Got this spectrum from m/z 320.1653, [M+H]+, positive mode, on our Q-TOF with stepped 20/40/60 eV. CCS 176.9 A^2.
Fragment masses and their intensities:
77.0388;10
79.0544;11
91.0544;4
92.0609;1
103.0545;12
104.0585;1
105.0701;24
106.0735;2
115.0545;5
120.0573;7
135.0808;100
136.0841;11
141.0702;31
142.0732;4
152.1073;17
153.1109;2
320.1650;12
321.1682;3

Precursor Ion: C21H22NO2+
Formula: C21H21NO2
Rdbe: 12
Groups: amide, methoxy, benzene ring
Smiles: COc1ccc(CCNC(=O)Cc2ccc3ccccc3c2)cc1
